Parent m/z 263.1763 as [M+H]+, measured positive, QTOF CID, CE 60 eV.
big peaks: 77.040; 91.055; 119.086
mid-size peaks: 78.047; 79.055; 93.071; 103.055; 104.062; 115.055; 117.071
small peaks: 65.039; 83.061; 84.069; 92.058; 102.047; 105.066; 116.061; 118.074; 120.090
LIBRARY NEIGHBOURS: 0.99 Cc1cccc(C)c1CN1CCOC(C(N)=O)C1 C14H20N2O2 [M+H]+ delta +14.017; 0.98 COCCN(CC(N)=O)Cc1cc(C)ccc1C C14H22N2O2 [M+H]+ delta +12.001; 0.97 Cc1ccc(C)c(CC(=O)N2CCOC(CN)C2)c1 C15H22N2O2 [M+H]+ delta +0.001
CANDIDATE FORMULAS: C15H22N2O2 (+3.4 ppm), C14H27ClO2 (-3.6 ppm), C12H26N2O2S (-9.4 ppm); 8 CHNOPSFCl formulas within 10 ppm
FORMULA: C15H22N2O2
PRECURSOR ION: C15H23N2O2+
FRAGMENTS: 119.086 C9H11+, 91.055 C7H7+, 77.040 C6H5+
DIAGNOSTIC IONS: 91.055 = benzyl/tropylium, 77.040 = phenyl
SMILES: Cc1cccc(C)c1CN1CCN(CC(=O)O)CC1
